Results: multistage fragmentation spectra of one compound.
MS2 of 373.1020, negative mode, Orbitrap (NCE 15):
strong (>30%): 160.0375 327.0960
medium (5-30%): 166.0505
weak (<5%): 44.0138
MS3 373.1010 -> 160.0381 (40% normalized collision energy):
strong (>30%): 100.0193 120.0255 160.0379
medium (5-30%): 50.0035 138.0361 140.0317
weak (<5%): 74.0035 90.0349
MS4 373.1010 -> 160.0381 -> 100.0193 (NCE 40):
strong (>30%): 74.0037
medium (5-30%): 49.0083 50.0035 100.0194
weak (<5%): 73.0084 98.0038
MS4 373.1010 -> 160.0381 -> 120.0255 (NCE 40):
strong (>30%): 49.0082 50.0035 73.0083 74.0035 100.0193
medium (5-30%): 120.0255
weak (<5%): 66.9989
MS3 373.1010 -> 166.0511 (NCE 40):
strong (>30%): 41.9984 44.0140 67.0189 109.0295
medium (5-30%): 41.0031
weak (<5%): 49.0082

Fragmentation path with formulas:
C16H16F3N2O5- -(C9H11NO5)-> C7H5F3N- -(F3H3)-> C7H2N-
C16H16F3N2O5- -(C9H11NO5)-> C7H5F3N- -(F2H2)-> C7H3FN-
C16H16F3N2O5- -(C8H8F3NO2)-> C8H8NO3-
1. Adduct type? [M+HCOO]-
2. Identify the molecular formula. C15H15F3N2O3
3. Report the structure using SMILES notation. O=C(NCCC(O)c1ccco1)Nc1ccc(C(F)(F)F)cc1
